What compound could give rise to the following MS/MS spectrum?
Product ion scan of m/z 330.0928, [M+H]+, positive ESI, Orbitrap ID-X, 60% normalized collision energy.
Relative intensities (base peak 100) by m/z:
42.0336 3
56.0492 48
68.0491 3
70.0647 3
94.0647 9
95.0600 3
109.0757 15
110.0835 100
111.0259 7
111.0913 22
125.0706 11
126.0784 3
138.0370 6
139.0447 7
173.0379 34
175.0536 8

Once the [M+H]+ adduct is accounted for, M = 330.0928 - 1.0073 = 329.0855 Da.
35 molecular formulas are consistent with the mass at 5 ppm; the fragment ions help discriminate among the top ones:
C10H17F2N3O5S -0.5 ppm, 97%
C13H16FN3O4S +2.9 ppm, 100%
C13H19N3O3S2 -3.8 ppm, 100%
C9H21ClN5O2PS +4.0 ppm, 100%
C11H13F2N7OS -4.6 ppm, 100%
Rather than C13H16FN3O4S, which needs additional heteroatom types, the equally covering C13H19N3O3S2 is selected (-3.8 ppm, RDBE 6).
Product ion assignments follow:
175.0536 C6H11N2O2S+, loss of C7H9NOS
173.0379 C6H9N2O2S+, loss of C7H11NOS
139.0447 C7H9NS+, loss of C6H11N2O3S
111.0913 C6H11N2+, loss of C7H9NO3S2
111.0259 C6H7S+, loss of C7H13N3O3S
110.0835 C6H10N2+, loss of C7H10NO3S2
109.0757 C6H9N2+, loss of C7H11NO3S2
94.0647 C6H8N+, loss of C7H12N2O3S2
56.0492 C3H6N+, loss of C10H14N2O3S2
Matched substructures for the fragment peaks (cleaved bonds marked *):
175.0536 *S(=O)(=O)c1c(C)nn(C)c1C
173.0379 *S(=O)(=O)c1c(C)nn(C)c1C
139.0447 *NCC(*)(C)c1cccs1
111.0913 *c1c(C)nn(C)c1C
The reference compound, Cc1nn(C)c(C)c1S(=O)(=O)NCC(C)(O)c1cccs1, has the formula C13H19N3O3S2.
